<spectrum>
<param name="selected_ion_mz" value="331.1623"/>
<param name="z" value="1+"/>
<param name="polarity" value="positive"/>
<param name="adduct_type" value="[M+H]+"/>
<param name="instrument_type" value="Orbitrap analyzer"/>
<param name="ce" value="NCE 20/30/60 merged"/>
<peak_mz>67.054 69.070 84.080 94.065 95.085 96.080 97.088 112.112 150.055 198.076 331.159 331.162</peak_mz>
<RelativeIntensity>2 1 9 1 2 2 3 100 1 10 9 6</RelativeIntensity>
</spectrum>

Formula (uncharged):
C16H21F3N2O2
Q: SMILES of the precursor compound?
CC1(C)CCCNC1C(=O)NCc1ccccc1OC(F)(F)F
